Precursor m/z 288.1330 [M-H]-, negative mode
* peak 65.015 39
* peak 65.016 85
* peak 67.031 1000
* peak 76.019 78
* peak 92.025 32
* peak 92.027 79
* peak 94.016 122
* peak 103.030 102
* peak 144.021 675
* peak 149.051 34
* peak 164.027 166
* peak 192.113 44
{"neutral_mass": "289.1402", "formula": "C13H18F3N3O", "fragments": "192.113 C10H14N3O-; 164.027 C7H3FN3O-; 94.016 C4H2N2O-; 92.025 C4H2N3-; 65.015 C3HN2-", "rdbe": "5", "smiles": "O=C(c1cc[nH]n1)N(CCC(F)(F)F)C1CCCCC1", "instrument": "Bruker timsTOF Pro 2", "collision_energy": "60 eV", "ccs": "165.9"}
